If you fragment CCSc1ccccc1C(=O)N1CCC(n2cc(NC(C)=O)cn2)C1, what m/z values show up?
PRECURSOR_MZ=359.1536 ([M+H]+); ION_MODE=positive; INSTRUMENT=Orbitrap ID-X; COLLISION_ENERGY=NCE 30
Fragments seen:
165.0367:100 [C9H9OS+] 147.0261:36 [C9H7S+] 135.0261:25 [C8H7S+] 137.0418:7 [C8H9S+] 123.0260:2 [C7H7S+]
